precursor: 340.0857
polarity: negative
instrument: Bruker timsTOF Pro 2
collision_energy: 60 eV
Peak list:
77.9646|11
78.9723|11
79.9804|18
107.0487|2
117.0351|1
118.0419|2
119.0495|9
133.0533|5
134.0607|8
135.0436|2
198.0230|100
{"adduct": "[M-H]-", "formula": "C15H19NO6S", "smiles": "O=C(O)C1(CNS(=O)(=O)c2ccc3c(c2)CCO3)CCOCC1"}
